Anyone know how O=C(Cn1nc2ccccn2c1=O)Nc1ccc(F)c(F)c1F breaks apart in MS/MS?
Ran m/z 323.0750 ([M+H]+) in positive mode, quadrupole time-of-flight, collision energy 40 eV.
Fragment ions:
78.0336 71
92.0371 4
105.0448 6
120.0322 7
120.0555 3
121.0398 4
148.0510 100
Collision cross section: 167.7
